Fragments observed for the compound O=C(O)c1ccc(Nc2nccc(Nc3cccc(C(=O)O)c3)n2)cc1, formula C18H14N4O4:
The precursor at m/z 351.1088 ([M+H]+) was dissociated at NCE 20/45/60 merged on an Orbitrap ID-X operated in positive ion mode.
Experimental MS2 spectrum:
351.108	100	C18H15N4O4+
333.098	47	C18H13N4O3+
189.065	38
305.103	15	C17H13N4O2+
162.055	11
172.039	5
307.118	5	C17H15N4O2+
259.097	4	C16H11N4+
65.038	4
261.113	4	C16H13N4+
196.050	3	C11H6N3O+
143.060	3
334.082	3	C18H12N3O4+
277.108	3	C16H13N4O+
121.028	3	C7H5O2+
290.092	2	C17H12N3O2+
